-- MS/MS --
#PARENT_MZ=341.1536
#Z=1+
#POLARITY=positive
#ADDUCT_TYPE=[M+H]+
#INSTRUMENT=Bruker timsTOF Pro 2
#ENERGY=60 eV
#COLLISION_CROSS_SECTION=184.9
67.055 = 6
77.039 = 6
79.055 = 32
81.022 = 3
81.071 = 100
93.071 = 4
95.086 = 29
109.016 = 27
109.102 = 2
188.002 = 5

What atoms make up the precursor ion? C16H25N2O4S+. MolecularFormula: C16H24N2O4S. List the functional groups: amide, sulfone. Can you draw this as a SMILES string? CC1(C)C2CCC1(C)C(NC(=O)c1coc(CS(C)(=O)=O)n1)C2.
